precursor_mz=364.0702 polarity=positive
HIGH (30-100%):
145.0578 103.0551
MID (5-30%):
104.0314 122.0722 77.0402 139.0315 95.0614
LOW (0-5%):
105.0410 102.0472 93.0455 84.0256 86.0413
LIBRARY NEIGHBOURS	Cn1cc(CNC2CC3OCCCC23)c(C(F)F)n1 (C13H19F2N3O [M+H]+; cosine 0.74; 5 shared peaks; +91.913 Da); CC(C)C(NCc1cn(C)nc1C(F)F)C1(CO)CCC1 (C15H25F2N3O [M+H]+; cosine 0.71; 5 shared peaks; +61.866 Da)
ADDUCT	[M+H]+
FORMULA	C14H16ClF2N3O2S
FRAGMENTS	145.0578 C6H7F2N2+
SMILES	Cn1cc(C(F)F)c(CNS(=O)(=O)CCc2cccc(Cl)c2)n1
INSTRUMENT	Bruker timsTOF Pro 2
COLLISION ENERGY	60 eV
CCS	175.0
